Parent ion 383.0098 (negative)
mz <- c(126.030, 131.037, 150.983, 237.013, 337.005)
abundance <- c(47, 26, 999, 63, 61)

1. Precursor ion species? [M+HCOO]-
2. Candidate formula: C10H9F3N4O2S2
3. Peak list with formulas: 337.005 C10H8F3N4O2S2-; 150.983 C5H2F3S-
4. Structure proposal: O=S(=O)(c1ccc(C(F)(F)F)s1)N1CCn2cnnc2C1
5. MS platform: Bruker timsTOF Pro 2
6. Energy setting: 40 eV
7. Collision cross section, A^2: 172.8
